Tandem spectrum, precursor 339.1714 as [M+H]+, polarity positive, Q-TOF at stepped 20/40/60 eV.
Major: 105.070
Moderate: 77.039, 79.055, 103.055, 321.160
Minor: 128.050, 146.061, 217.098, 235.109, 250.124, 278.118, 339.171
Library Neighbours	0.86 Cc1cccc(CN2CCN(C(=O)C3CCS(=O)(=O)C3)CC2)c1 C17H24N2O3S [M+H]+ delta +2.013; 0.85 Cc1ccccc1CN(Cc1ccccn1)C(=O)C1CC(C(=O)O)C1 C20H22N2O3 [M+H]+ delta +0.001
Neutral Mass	338.1630
Formula	C20H22N2O3
Fragments	321.160 C20H21N2O2+; 105.070 C8H9+; 77.039 C6H5+
Smiles	Cc1ccc(CN(CCO)C(=O)CC2C(=O)Nc3ccccc32)cc1
Name	N-(2-hydroxyethyl)-N-[(4-methylphenyl)methyl]-2-(2-oxo-2,3-dihydro-1H-indol-3-yl)acetamide
